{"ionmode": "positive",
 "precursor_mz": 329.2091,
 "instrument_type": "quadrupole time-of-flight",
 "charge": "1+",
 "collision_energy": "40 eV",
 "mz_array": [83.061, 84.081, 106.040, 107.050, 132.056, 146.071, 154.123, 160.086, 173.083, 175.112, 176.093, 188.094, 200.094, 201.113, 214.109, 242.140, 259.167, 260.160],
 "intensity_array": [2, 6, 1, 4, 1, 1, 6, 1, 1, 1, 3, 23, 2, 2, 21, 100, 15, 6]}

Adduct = [M+H]+
Neutral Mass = 328.2012
Precursor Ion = C17H25N6O+
Fragments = 259.167 C13H19N6+; 242.140 C13H16N5+; 214.109 C11H12N5+; 188.094 C9H10N5+; 84.081 C5H10N+
Diagnostic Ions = 84.081 = tetrahydropyridinium (piperidine type)
Formula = C17H24N6O
Rdbe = 9
Groups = amide, aniline nitrogen, piperidine, pyrazole
Smiles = CCCC(=O)NC1CCCN(c2ccc(-n3ccc(C)n3)nn2)C1
